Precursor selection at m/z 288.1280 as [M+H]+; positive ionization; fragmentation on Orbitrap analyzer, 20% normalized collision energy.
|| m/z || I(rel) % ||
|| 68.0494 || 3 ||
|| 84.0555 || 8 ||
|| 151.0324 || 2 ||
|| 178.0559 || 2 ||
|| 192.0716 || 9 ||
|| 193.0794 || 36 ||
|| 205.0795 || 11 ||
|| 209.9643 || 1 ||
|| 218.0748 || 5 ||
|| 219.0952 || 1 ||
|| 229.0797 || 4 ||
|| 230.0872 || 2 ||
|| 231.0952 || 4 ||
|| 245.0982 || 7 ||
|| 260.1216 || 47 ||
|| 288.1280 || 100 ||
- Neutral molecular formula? C14H17N5S
- Give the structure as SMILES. CC(C)c1nc2ccc(NCc3cnnn3C)cc2s1
- Identified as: N-[(1-methyl-1H-1,2,3-triazol-5-yl)methyl]-2-(propan-2-yl)-1,3-benzothiazol-6-amine
